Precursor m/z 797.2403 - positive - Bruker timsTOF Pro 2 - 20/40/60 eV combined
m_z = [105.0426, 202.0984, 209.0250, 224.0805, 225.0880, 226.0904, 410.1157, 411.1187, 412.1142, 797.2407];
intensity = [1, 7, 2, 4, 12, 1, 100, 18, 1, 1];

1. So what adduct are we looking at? [2M+Na]+
2. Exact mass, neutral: 387.1253
3. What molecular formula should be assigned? C19H21N3O4S
4. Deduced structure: COc1ccc(S(=O)(=O)Nc2c(C)n(C)n(-c3ccccc3)c2=O)cc1C
